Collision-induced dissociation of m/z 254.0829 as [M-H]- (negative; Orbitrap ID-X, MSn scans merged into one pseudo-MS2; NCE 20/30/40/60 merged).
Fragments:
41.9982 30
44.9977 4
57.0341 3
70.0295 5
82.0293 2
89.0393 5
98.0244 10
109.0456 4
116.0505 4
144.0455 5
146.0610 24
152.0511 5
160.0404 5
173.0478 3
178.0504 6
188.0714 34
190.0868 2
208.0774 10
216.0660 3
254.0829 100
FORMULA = C12H14FNO4
SMILES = Cc1ccc(F)c(C(=O)NCC(C)(O)C(=O)O)c1
